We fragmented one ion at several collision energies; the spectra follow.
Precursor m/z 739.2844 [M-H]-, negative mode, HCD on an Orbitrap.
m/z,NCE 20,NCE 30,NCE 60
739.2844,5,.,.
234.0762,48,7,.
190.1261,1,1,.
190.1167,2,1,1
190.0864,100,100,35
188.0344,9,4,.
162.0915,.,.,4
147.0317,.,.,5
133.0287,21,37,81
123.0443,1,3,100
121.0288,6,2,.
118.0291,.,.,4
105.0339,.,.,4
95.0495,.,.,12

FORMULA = C37H48N4O8S2
SMILES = O=C(COc1cc2c(cc1SC)N(c1ccccc1)CC(CCCC)(CCCC)NS2(=O)=O)NC(C(=O)NC(CC)C(=O)O)c1ccc(O)cc1
NAME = Odevixibat
